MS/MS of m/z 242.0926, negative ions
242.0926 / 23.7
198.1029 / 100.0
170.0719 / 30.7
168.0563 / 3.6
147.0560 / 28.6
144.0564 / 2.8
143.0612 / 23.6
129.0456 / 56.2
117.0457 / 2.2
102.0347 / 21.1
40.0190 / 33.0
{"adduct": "[M-H]-", "candidate_formulas": "C8H14ClN7 (-0.2 ppm), C8H13F4N3O (+1.7 ppm), C13H13N3O2 (-3.7 ppm), C6H18FN5S2 (+4.6 ppm); 6 CHNOPSFCl formulas within 5 ppm", "formula": "C13H13N3O2", "fragments": "198.1029 C12H12N3-, 129.0456 C8H5N2-, 40.0190 C2H2N-", "smiles": "O=C(O)C1CCCN1c1ncnc2ccccc12", "name": "1-(quinazolin-4-yl)pyrrolidine-2-carboxylic acid", "instrument": "Orbitrap ID-X, MSn scans merged into one pseudo-MS2", "collision_energy": "merged NCE 15/20/40/60"}
